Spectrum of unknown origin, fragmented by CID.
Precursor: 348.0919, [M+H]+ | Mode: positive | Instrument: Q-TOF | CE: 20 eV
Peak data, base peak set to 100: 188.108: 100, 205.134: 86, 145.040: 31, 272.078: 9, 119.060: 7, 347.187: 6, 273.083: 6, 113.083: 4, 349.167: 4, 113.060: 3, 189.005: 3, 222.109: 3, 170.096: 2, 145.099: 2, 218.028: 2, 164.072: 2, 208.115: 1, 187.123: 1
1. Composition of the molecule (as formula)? C14H18FNO6S
2. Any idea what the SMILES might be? COc1ccc(S(=O)(=O)NCC2(C(=O)O)CCOCC2)cc1F
